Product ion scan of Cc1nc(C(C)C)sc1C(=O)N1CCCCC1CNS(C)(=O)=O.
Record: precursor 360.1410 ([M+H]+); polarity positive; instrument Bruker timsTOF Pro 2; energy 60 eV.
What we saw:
strong (>30%): 140.0537 [C7H10NS+] 141.1031 [C7H13N2O+] 168.0490 [C8H10NOS+]
medium (5-30%): 70.9965 84.0820 [C5H10N+] 96.0821 [C6H10N+] 98.0068 [C4H4NS+] 126.0380 [C6H8NS+] 127.0459 [C6H9NS+] 139.0873 [C7H11N2O+] 142.0689 [C7H12NS+]
weak (<5%): 87.0278
